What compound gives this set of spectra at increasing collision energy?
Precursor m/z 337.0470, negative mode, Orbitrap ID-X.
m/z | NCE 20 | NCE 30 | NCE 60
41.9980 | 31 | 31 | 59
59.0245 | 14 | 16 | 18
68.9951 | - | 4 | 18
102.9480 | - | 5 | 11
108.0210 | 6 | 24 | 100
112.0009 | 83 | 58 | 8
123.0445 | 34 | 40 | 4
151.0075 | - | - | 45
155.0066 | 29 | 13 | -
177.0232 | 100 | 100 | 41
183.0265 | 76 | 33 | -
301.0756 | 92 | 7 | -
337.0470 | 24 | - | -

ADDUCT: [M-H]-
FORMULA: C12H13F3N2O4S
SMILES: CCOC(=O)C1C(c2cccs2)NC(=O)NC1(O)C(F)(F)F
